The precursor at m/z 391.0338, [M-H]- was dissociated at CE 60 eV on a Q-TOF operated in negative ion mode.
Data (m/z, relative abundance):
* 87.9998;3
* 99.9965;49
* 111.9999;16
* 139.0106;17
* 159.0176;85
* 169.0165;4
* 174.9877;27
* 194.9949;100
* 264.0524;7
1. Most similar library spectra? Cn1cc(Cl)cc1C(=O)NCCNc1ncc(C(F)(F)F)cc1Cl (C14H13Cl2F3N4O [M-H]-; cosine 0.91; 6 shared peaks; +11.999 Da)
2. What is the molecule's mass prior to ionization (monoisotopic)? 392.0419
3. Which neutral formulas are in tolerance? C15H13Cl2F3N4O (-2.0 ppm), C12H19Cl2F5O2S (+2.0 ppm), C11H17FO12S (-3.6 ppm), C17H16Cl2F2O4 (+4.4 ppm), C19H7ClF2N6 (+5.6 ppm); 236 CHNOPSFCl formulas within 10 ppm
4. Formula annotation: C15H13Cl2F3N4O
5. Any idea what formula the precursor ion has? C15H12Cl2F3N4O-
6. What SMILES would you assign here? C(F)(F)(F)c1cnc(N2CCN(C(=O)c3cc(Cl)c[nH]3)CC2)c(Cl)c1
